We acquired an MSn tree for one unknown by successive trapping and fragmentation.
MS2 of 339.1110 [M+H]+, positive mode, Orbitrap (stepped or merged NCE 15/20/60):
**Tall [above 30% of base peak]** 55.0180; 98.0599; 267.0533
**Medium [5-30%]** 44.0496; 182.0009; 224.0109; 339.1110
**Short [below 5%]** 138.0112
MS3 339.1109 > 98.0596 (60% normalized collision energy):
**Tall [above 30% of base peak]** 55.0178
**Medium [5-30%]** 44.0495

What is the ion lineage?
C16H20ClN2O4+ -(C11H12ClNO3)-> C5H8NO+
FORMULA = C16H19ClN2O4
SMILES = CC1(C)COCCN1C(=O)CCn1c(=O)oc2cc(Cl)ccc21
